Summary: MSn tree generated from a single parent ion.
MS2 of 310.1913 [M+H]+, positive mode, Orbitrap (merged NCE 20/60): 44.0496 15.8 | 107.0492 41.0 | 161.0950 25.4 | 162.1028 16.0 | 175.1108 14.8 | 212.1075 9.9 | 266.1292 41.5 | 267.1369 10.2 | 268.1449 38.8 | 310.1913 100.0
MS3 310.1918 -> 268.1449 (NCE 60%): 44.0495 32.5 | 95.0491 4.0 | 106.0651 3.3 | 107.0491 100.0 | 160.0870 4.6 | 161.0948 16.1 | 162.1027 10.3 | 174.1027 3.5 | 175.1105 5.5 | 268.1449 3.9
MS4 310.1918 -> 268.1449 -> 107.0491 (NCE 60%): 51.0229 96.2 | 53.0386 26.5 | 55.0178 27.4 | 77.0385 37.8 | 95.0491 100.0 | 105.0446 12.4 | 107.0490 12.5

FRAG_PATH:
C19H24N3O+ -(C3H6)-> C16H18N3O+ -(C9H11N3)-> C7H7O+
{"formula": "C19H23N3O", "class": "Benzenoids > Benzene and substituted derivatives > Diphenylmethanes", "smiles": "CC(C)Oc1ccc(Cc2ccc(NC3=NCCN3)cc2)cc1"}
